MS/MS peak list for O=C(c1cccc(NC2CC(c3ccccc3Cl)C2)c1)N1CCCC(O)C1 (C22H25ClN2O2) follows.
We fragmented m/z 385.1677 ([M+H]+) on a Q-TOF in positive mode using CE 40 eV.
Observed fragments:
284.0843: 999 = C17H15ClNO+, 256.0896: 99 = C16H15ClN+, 230.0738: 30, 221.1200: 113 = C16H15N+, 220.1127: 82 = C16H14N+, 214.0425: 70, 205.0897: 21 = C15H11N+, 146.0607: 114 = C9H8NO+, 139.0315: 43 = C8H8Cl+, 118.0656: 579 = C8H8N+, 117.0579: 184 = C8H7N+, 110.0607: 28 = C6H8NO+, 91.0550: 185 = C7H7+, 84.0818: 34 = C5H10N+
CCS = 199.3
